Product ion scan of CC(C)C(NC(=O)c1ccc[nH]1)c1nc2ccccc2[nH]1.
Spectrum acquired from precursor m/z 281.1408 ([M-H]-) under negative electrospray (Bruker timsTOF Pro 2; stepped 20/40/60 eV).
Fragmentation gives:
66.035 2 C4H4N-
109.041 8 C5H5N2O-
117.046 27 C7H5N2-
157.077 6 C10H9N2-
171.093 21 C11H11N2-
188.120 100 C11H14N3-
214.099 10 C12H12N3O-
281.141 47 C16H17N4O-
